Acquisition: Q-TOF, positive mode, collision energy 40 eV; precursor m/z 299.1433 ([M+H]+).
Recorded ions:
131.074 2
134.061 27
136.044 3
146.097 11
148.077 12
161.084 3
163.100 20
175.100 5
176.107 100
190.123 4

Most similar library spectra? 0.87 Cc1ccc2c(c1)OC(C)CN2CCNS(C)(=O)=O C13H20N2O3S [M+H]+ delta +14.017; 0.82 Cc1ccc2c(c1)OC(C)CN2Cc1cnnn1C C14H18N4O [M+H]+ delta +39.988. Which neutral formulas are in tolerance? C22H18O (+0.9 ppm), C19H19FO2 (-3.0 ppm), C14H22N2O3S (+3.1 ppm), C12H24F2N2S2 (+3.8 ppm), C12H24FO5P (+5.0 ppm); 31 CHNOPSFCl formulas within 10 ppm. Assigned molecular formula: C14H22N2O3S. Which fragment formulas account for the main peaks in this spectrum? 176.107 C11H14NO+; 163.100 C10H13NO+; 134.061 C8H8NO+. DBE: 5. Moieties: aniline nitrogen, sulfonamide, benzene ring. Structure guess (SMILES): C(CN1CC(C)Oc2ccc(C)cc21)NS(=O)(=O)CC.
